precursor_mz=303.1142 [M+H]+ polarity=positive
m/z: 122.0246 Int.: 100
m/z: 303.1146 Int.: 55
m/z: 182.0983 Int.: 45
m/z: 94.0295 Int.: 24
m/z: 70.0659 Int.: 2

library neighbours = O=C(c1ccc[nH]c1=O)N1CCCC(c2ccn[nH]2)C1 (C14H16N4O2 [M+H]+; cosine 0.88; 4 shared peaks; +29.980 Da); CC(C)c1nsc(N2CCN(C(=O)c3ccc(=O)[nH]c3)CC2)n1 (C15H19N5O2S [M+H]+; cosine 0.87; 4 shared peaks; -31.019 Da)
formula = C16H15FN2O3
fragments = 182.0983 C10H13FNO+
groups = amide; benzene ring; pyridine; pyrrolidine; aryl fluoride
smiles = O=C(c1cccnc1O)N1CCC(Oc2cccc(F)c2)C1
instrument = Bruker timsTOF Pro 2
collision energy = 20/40/60 eV combined
ccs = 170.2
